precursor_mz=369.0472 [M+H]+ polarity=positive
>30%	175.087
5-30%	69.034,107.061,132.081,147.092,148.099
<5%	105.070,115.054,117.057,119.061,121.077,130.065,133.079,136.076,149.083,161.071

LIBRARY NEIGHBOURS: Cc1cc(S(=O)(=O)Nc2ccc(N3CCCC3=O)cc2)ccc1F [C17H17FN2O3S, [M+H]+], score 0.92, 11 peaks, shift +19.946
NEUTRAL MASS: 368.0398
FORMULA: C16H14ClFN2O3S
FRAGMENTS: 148.099 C9H12N2+, 147.092 C9H11N2+, 132.081 C9H10N+, 107.061 C6H7N2+, 69.034 C4H5O+
RDBE: 10
GROUPS: lactam, aniline nitrogen, sulfonamide, benzene ring, aryl fluoride, aryl chloride
SMILES: O=C1CCCN1c1ccc(NS(=O)(=O)c2ccc(F)c(Cl)c2)cc1
NAME: 3-chloro-4-fluoro-N-[4-(2-oxopyrrolidin-1-yl)phenyl]benzene-1-sulfonamide
INSTRUMENT: Bruker timsTOF Pro 2
COLLISION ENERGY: 40 eV
CCS: 186.3
